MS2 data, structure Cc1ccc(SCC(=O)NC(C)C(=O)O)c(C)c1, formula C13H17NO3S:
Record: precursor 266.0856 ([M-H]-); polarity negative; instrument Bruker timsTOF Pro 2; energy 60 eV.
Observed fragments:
strong (>30%): [137.043, 88.042]
medium (5-30%): [136.036]
weak (<5%): [136.040]
CCS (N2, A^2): 163.6
